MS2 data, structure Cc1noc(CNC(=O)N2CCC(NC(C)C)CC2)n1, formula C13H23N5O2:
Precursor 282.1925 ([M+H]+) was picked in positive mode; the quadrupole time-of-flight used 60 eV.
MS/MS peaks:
ion 67.0433: 6 "C4H5N+"
ion 67.0556: 13 "C5H7+"
ion 69.0450: 3 "C3H5N2+"
ion 80.0512: 3 "C5H6N+"
ion 82.0295: 2 "C4H4NO+"
ion 82.0660: 20 "C5H8N+"
ion 83.0251: 51 "C3H3N2O+"
ion 84.0816: 100 "C5H10N+"
ion 97.0405: 25 "C4H5N2O+"
ion 99.0558: 52 "C4H7N2O+"
ion 127.0873: 10 "C6H11N2O+"
ion 140.0458: 8 "C5H6N3O2+"
ion 141.1033: 5 "C7H13N2O+"
Ion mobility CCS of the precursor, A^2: 159.6
